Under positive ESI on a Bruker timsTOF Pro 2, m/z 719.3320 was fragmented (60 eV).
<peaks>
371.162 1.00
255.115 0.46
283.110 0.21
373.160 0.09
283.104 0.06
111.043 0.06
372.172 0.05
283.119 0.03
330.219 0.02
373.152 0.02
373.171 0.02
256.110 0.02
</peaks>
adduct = [2M+Na]+
formula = C15H28N2O5S
smiles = COCC(C)(O)C(=O)N1CCC(S(=O)(=O)N2CCCCC2)CC1
name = 2-hydroxy-3-methoxy-2-methyl-1-[4-(piperidine-1-sulfonyl)piperidin-1-yl]propan-1-one
